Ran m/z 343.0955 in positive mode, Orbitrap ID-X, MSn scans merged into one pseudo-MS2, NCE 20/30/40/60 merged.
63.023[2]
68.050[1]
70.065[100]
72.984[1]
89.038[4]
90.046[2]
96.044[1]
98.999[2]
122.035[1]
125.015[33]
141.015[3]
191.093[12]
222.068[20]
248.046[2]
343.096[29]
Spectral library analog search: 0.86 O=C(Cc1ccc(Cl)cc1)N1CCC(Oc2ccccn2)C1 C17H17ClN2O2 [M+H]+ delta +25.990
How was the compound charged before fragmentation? [M+H]+
What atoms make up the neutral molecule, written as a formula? C17H15ClN4O2
Annotated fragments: 222.068 C12H13ClNO+; 191.093 C9H11N4O+; 125.015 C7H6Cl+; 89.038 C7H5+; 70.065 C4H8N+
SMILES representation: N#Cc1nccnc1OC1CCN(C(=O)Cc2ccc(Cl)cc2)C1
